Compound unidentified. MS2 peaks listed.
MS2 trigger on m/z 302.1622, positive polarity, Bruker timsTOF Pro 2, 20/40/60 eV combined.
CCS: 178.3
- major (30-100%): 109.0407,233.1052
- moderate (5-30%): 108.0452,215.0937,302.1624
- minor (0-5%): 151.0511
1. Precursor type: [M+H]+
2. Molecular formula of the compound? C15H19N5O2
3. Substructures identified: amide, secondary amine, pyridine, pyrrolidine, pyrazole
4. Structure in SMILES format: n1ccc(OC2CCNC2)cc1CNC(=O)c1ccnn1C
